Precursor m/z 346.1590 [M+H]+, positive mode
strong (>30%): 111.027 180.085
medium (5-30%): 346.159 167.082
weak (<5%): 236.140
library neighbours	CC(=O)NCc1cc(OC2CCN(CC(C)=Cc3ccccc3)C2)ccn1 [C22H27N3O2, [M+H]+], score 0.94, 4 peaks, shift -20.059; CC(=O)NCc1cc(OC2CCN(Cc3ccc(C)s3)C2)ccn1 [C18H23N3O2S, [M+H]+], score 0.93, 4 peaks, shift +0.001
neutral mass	345.1511
candidate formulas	C18H23N3O2S (+1.8 ppm), C13H18F3N7O (-2.2 ppm), C17H28ClNO2S (-3.5 ppm), C20H21F2NO2 (-6.7 ppm), C11H23F3N5O2P (-7.0 ppm); 57 CHNOPSFCl formulas within 10 ppm
formula	C18H23N3O2S
precursor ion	C18H24N3O2S+
fragments	236.140 C12H18N3O2+; 180.085 C10H14NS+; 167.082 C8H11N2O2+; 111.027 C6H7S+
smiles	CC(=O)NCc1cc(OC2CCN(Cc3sccc3C)C2)ccn1
instrument	Bruker timsTOF Pro 2
collision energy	20 eV
ccs	174.9
